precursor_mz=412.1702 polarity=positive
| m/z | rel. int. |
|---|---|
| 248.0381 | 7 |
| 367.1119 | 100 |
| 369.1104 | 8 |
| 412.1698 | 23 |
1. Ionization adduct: [M+H]+
2. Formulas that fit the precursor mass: C22H25N3O3S (+3.1 ppm), C11H22F5N7O4 (-5.9 ppm), C13H27Cl2N9O2 (-8.6 ppm), C10H22F5N9OS (+10.0 ppm); 127 CHNOPSFCl formulas within 10 ppm
3. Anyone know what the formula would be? C22H25N3O3S
4. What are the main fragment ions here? 367.1119 C20H19N2O3S+; 248.0381 C12H10NO3S+
5. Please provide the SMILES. COc1ccc(-c2nc(C(=O)NCC(c3ccccc3)N(C)C)cs2)cc1OC
6. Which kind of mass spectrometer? Bruker timsTOF Pro 2
7. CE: 20 eV
8. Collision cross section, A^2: 209.7
